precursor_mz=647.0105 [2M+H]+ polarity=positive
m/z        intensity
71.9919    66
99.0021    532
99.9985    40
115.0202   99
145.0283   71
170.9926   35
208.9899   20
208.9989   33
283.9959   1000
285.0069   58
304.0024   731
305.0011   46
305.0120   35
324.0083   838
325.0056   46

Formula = C10H8F3N3O2S2
Rdbe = 7
Smiles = Cc1nnc(NS(=O)(=O)c2ccccc2C(F)(F)F)s1
Instrument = Bruker timsTOF Pro 2
Collision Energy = 60 eV
Ccs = 220.0
